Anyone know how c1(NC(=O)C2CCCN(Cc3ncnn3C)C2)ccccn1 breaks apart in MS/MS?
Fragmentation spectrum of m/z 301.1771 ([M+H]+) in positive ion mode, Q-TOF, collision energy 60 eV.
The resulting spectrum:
Ion m/z	relative abundance	annotation
70.066	0.03	C4H8N+
77.039	0.04	C6H5+
78.035	0.42	C5H4N+
79.055	0.04	C6H7+
80.050	0.10	C5H6N+
81.034	0.06	C5H5O+
81.058	0.08	C5H7N+
84.057	0.03	C3H6N3+
94.066	0.15	C6H8N+
95.061	0.11	C5H7N2+
95.073	0.07	C6H9N+
96.082	0.23	C6H10N+
107.061	1.00	C6H7N2+
112.077	0.05	C6H10NO+
121.040	0.22	C6H5N2O+
124.077	0.46	C7H10NO+
131.061	0.04	C8H7N2+
133.076	0.14	C8H9N2+
161.072	0.14	C9H9N2O+
187.087	0.05	C11H11N2O+
CCS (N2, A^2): 167.1
